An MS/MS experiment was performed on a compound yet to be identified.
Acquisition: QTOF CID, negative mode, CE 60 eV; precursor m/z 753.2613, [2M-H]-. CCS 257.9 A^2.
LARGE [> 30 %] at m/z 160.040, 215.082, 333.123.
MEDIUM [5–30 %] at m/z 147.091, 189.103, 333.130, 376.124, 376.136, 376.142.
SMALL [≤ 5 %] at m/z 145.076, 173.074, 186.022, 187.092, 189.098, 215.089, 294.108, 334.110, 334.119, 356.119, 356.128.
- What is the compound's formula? C19H18F3N3O2
- Suggested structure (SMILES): CC(=O)Nc1cccc2c1CCN(C(=O)Nc1ccc(C(F)(F)F)cc1)C2
